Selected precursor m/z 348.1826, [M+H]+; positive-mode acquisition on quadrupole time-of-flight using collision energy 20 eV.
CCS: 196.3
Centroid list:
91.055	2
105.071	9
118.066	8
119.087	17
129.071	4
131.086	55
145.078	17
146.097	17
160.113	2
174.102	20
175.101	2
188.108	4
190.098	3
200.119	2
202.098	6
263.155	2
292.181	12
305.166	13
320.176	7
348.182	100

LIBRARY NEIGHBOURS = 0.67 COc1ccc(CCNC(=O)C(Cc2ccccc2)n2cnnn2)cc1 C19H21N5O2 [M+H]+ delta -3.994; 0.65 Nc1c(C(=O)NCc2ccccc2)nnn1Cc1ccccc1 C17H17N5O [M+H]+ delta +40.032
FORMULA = C20H21N5O
FRAGMENTS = 146.097 C10H12N+, 131.086 C10H11+, 119.087 C9H11+
GROUPS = amide; benzene ring
SMILES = Cc1ccc(-c2nnn(CC(=O)NC3CC3c3ccccc3C)n2)cc1
